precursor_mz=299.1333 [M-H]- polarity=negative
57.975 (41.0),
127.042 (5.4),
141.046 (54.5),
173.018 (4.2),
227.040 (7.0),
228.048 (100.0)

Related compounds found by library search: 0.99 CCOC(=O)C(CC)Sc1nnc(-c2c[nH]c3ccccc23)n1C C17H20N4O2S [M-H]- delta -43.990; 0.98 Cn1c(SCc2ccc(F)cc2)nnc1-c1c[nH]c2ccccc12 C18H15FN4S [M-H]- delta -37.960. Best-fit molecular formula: C16H20N4S. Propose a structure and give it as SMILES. CC(C)CCSc1nnc(-c2c[nH]c3ccccc23)n1C. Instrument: Orbitrap ID-X. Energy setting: 60% (normalized).
